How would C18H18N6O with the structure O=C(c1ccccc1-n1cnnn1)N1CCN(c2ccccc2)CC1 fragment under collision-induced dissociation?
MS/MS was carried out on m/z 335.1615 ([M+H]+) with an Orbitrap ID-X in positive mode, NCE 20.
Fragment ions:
mz,intensity,formula
120.081,7,C8H10N+
145.040,80,
146.096,10,C10H12N+
147.055,11,
163.123,35,C10H15N2+
188.082,100,
214.098,15,
307.156,6,
